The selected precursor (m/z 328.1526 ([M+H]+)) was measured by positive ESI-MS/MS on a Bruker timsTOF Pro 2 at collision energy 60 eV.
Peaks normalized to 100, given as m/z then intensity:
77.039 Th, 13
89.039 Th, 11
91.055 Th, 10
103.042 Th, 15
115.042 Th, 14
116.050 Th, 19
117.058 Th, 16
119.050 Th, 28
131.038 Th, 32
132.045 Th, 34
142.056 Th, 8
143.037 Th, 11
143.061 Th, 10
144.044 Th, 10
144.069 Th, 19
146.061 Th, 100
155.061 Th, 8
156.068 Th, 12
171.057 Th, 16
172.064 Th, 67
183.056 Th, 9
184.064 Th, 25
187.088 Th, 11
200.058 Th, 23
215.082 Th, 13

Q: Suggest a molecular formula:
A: C15H17N7O2
Q: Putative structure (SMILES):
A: COc1ccc(-n2nc(C(=O)NCc3nnn(C)n3)cc2C)cc1
